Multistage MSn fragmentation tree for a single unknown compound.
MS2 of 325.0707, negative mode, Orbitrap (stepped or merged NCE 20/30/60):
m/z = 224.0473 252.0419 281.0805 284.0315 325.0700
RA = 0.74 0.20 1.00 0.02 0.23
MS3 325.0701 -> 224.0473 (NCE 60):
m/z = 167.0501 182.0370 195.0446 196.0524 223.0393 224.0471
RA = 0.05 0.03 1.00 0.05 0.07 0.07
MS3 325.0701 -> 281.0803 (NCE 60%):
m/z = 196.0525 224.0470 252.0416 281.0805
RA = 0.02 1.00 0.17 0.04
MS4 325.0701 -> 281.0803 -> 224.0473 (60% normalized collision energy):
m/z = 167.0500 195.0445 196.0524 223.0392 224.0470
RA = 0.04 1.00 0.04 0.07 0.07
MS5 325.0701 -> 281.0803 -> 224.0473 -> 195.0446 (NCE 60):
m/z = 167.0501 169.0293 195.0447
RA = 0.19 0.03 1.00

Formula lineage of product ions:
C18H13O6- -(C4H5O3)-> C14H8O3-
C18H13O6- -(CO2)-> C17H13O4- -(C3H5O)-> C14H8O3- -(CHO)-> C13H7O2-
1. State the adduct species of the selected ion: [M-H]-
2. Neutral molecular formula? C18H14O6
3. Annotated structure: CCCc1c(C(=O)O)cc2c(c1O)C(=O)c1c(O)cccc1C2=O
